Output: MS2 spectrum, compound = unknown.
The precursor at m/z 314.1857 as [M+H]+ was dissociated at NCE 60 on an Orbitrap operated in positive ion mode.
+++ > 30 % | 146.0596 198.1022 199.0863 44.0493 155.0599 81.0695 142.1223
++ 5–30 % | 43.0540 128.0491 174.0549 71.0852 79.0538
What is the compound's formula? C18H23N3O2
Deduced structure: c1ccc2ccc(C(=O)NCCNC(=O)CCC(C)C)nc2c1
